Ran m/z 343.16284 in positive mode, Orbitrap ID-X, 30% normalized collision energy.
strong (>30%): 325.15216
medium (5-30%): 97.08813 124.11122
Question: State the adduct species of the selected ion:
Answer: [M+H]+
Question: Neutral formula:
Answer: C17H21F3N2O2
Question: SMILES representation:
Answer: CC1(O)CCCN(C2CCN(c3ccccc3C(F)(F)F)C2=O)C1
